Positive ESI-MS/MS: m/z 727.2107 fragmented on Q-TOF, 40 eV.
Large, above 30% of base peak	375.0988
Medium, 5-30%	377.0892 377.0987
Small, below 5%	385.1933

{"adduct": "[2M+Na]+", "neutral_mass": "352.1093", "formula": "C16H20N2O5S", "precursor_ion": "C32H40N4NaO10S2+", "fragments": "375.0988 C16H20N2NaO5S+"}
